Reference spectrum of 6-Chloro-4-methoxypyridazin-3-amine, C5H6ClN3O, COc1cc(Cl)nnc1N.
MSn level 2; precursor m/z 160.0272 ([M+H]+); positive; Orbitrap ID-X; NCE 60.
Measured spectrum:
strong (>30%): 103.9894 68.0128
medium (5-30%): 145.0035 117.9926 117.0085 83.0237 82.0396 61.9789 57.0445 43.0289
weak (<5%): 65.0257 55.0288
